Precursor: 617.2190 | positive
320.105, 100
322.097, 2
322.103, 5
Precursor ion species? [2M+Na]+. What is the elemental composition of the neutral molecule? C13H19N3O3S. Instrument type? Bruker timsTOF Pro 2. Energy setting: 40 eV. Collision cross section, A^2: 229.8.
